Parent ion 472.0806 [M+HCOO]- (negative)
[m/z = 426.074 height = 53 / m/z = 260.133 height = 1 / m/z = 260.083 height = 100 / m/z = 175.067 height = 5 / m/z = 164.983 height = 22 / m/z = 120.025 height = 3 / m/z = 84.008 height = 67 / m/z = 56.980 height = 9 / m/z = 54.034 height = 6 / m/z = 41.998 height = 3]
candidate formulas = C21H18FN3O2S2 (-0.1 ppm), C18H14ClF4N5O (+0.2 ppm), C23H13F4NO3 (-1.8 ppm), C11H16F6N5O4P (-4.7 ppm); 128 CHNOPSFCl formulas within 5 ppm
formula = C21H18FN3O2S2
precursor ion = C22H19FN3O4S2-
fragments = 426.074 C21H17FN3O2S2-, 84.008 C3H2NO2-, 41.998 CNO-
diagnostic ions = 41.998 = cyanate
groups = amide; alcohol; benzene ring; thiophene; pyrazole; aryl fluoride
smiles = Cn1nc(-c2ccc(F)cc2)cc1C(=O)NCC(O)c1ccc(-c2cccs2)s1
instrument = Orbitrap ID-X
collision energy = stepped or merged NCE 15/20/60
